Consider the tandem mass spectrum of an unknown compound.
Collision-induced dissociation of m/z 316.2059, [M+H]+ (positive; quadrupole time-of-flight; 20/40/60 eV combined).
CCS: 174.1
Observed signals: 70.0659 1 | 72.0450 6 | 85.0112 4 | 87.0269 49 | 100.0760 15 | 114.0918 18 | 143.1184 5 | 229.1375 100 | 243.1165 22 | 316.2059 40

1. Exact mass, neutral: 315.1980
2. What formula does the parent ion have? C15H30N3O2S+
3. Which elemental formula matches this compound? C15H29N3O2S
4. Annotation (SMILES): CCN(CC)C(=O)N(CCN1CCOCC1)C1CCSC1
